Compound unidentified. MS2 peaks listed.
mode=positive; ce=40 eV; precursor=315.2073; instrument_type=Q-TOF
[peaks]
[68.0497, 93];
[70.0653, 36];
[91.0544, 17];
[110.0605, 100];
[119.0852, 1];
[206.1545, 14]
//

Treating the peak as [M+H]+ leaves a neutral of 315.2073 - 1.0073 = 314.2000 Da.
Accurate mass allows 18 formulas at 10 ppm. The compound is C19H26N2O2 (+1.9 ppm, 8 rings plus double bonds).
Product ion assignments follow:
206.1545 C13H20NO+, loss of C6H7NO
110.0605 C6H8NO+, loss of C13H19NO
91.0544 C7H7+, loss of C12H20N2O2; benzyl/tropylium
70.0653 C4H8N+, loss of C15H19NO2; pyrrolinium (proline/pyrrolidine immonium)
68.0497 C4H6N+, loss of C15H21NO2
In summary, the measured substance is Cc1onc(C)c1CN1CCC(OCCCc2ccccc2)C1, of composition C19H26N2O2.
